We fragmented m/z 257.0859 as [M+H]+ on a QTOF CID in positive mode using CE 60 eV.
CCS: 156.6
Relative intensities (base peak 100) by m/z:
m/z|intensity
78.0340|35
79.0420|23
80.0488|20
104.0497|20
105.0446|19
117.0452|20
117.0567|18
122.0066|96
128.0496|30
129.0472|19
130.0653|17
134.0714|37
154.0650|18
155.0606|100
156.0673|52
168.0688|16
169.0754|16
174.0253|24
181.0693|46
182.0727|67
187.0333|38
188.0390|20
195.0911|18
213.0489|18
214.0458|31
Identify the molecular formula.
C13H12N4S
Can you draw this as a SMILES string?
c1(C)c(C)nnc(SCc2ccncc2)c1C#N
